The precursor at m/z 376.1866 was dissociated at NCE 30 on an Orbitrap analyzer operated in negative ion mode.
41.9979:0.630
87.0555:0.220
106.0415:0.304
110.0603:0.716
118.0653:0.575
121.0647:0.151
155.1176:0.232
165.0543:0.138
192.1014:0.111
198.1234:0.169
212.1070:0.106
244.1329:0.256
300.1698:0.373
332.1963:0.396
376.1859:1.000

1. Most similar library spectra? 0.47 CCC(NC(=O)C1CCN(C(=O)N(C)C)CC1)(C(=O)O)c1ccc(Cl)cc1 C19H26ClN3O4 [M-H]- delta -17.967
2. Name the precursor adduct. [M-H]-
3. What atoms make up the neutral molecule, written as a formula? C19H27N3O5
4. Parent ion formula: C19H26N3O5-
5. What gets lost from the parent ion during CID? CO2 (carbon dioxide) to 332.1963
6. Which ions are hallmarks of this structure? 41.9979 = cyanate
7. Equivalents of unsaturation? 8
8. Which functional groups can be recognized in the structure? carboxylic acid, amide, methoxy, urea, benzene ring, piperidine
9. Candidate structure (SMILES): COc1cc(C(=O)O)ccc1CCNC(=O)C1CCN(C(=O)N(C)C)CC1
